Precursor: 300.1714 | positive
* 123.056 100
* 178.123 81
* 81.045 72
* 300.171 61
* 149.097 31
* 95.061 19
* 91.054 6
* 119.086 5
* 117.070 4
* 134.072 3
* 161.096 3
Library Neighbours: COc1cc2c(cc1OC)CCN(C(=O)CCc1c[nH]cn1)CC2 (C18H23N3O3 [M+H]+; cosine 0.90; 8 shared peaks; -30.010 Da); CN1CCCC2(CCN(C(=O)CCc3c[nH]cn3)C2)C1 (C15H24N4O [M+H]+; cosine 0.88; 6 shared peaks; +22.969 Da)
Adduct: [M+H]+
Formula: C17H21N3O2
Diagnostic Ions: 91.054 = benzyl/tropylium
Smiles: n1cc[nH]c1CCC(=O)N1CCc2ccc(OC)cc2CC1
Instrument: Bruker timsTOF Pro 2
Collision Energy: stepped 20/40/60 eV
Ccs: 165.2
